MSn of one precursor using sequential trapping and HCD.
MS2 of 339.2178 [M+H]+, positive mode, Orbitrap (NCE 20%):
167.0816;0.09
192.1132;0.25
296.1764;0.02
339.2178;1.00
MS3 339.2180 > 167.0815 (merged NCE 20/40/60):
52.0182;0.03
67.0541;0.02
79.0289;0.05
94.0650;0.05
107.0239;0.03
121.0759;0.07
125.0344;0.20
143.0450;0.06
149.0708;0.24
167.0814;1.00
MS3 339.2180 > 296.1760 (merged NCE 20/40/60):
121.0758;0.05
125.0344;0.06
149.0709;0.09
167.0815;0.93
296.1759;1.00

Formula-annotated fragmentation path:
C20H27N4O+ -(C2H5N)-> C18H22N3O+
{"formula": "C20H26N4O", "name": "1-(2,3-DIMETHYLPHENYL)-4-{5H,6H,7H,8H-IMIDAZO[1,2-A]PYRIDINE-2-CARBONYL}PIPERAZINE", "smiles": "C1CN(c2cccc(C)c2C)CCN1C(=O)c1cn2c(n1)CCCC2"}
